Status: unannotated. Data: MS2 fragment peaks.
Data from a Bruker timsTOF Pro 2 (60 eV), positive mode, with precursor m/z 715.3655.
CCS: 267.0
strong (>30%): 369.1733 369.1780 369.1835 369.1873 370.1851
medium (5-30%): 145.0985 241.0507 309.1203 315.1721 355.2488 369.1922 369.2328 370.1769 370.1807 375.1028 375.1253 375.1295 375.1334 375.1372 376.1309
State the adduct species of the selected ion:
[2M+Na]+
Formula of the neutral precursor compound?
C19H26N2O4
What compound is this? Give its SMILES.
CCN(CC(=O)NC(C)(C)C)C(=O)c1oc2ccccc2c1COC
